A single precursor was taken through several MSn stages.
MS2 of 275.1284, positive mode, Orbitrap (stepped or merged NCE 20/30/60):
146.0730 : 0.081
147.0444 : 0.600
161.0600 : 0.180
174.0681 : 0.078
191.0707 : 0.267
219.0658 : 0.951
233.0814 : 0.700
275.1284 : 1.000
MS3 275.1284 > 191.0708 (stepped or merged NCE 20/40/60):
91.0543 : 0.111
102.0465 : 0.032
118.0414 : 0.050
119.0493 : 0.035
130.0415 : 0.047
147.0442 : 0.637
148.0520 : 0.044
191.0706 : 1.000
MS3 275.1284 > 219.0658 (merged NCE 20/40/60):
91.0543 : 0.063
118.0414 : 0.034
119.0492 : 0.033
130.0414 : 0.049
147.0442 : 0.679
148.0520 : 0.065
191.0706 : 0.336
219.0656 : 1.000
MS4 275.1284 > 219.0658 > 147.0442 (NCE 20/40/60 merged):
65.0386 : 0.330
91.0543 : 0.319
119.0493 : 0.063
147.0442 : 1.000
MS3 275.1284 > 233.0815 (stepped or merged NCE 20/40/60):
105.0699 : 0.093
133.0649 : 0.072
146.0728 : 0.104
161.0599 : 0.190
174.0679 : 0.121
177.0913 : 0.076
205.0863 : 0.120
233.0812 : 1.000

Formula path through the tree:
C16H19O4+ -(C4H8)-> C12H11O4+ -(C3H4O2)-> C9H7O2+
C16H19O4+ -(C3H6)-> C13H13O4+
1. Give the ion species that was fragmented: [M+H]+
2. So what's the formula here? C16H18O4
3. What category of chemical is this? Phenylpropanoids and polyketides / Coumarins and derivatives
4. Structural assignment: C=CC(C)(C)c1cc2cc(OC)c(OC)cc2oc1=O
5. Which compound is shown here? Rutacultin
6. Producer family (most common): Rutaceae
